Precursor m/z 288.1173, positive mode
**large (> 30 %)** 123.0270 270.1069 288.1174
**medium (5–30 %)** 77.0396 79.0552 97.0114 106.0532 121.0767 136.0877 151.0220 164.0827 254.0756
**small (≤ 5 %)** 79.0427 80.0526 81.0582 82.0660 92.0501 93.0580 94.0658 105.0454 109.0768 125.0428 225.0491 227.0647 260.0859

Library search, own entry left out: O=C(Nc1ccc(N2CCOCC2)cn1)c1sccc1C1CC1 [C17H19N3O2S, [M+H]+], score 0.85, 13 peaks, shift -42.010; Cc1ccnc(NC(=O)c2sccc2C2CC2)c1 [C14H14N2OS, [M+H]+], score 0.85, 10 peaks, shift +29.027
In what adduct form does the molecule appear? [M+H]+
Exact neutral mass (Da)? 287.1092
Which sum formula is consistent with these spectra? C15H17N3OS
Formula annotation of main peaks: 270.1069 C15H16N3S+; 254.0756 C14H12N3S+; 164.0827 C8H10N3O+; 151.0220 C8H7OS+; 136.0877 C7H10N3+; 123.0270 C7H7S+; 121.0767 C7H9N2+; 106.0532 C6H6N2+
2D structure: CN(C)c1ccc(NC(=O)c2sccc2C2CC2)nc1
Instrument: Bruker timsTOF Pro 2
CE: 20/40/60 eV combined
Collision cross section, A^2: 166.4
